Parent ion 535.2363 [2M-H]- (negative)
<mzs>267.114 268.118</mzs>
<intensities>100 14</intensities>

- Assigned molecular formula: C16H16N2O2
- Interpreted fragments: 267.114 C16H15N2O2-
- Which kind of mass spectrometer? Bruker timsTOF Pro 2
- Which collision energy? 20 eV
- CCS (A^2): 220.5
